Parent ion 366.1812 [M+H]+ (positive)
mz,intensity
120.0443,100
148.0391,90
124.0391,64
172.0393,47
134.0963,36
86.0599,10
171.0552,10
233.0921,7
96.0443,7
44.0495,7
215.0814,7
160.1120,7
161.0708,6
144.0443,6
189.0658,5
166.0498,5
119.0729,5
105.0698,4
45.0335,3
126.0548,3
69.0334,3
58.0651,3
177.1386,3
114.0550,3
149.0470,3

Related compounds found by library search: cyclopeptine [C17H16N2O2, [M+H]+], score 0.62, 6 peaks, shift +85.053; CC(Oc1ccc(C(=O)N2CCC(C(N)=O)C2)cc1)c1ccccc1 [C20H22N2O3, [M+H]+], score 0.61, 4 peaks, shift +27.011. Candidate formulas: C21H23N3O3 (0.0 ppm), C13H24F5N3O3 (+0.4 ppm), C14H23N9OS (-1.9 ppm); 28 CHNOPSFCl formulas within 5 ppm. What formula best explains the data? C21H23N3O3. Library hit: 2-[2-(4-methyl-2-phenylpiperazin-1-yl)-2-oxoethyl]-3,4-dihydro-2H-1,4-benzoxazin-3-one. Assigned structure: CN1CCN(C(=O)CC2Oc3ccccc3NC2=O)C(c2ccccc2)C1. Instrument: Orbitrap ID-X. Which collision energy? NCE 60%.
